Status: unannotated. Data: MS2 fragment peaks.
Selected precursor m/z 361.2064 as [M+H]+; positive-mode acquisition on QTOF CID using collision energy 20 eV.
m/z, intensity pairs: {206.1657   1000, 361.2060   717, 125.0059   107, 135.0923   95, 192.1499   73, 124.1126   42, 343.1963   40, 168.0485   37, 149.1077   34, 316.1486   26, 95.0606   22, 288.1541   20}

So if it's [M+H]+, the molecule itself is 361.2064 - 1.0073 = 360.1991 Da.
Within 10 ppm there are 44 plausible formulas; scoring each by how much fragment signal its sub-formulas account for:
C16H29FN4O2S -1.1 ppm, 99%
C19H28N4OS +2.1 ppm, 100%
C16H26F2N4O3 +5.1 ppm, 90%
C12H25FN10S +6.3 ppm, 88%
C16H32N4OS2 -7.3 ppm, 94%
Looks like C19H28N4OS is the answer: fragments fit, +2.1 ppm, RDBE 8.
Explaining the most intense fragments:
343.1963 C19H27N4S+, loss of water (H2O)
206.1657 C12H20N3+, loss of C7H9NOS
192.1499 C11H18N3+, loss of C8H11NOS
168.0485 C8H10NOS+, loss of C11H19N3
135.0923 C8H11N2+, loss of C11H18N2OS
125.0059 C6H5OS+, loss of C13H24N4
124.1126 C8H14N+, loss of C11H15N3OS
Which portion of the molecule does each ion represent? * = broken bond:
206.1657 *CC1CCCN(CC)C1c1cnn(C)c1
192.1499 *C1CCCN(CC)C1c1cnn(C)c1
168.0485 *CN(C)C(=O)c1sccc1C
125.0059 *C(=O)c1sccc1C
The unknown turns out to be N-{[(2R,3S)-1-ethyl-2-(1-methyl-1H-pyrazol-4-yl)piperidin-3-yl]methyl}-N,3-dimethylthiophene-2-carboxamide; its formula is C19H28N4OS and its SMILES is C(C1CCCN(CC)C1c1cnn(C)c1)N(C)C(=O)c1sccc1C.
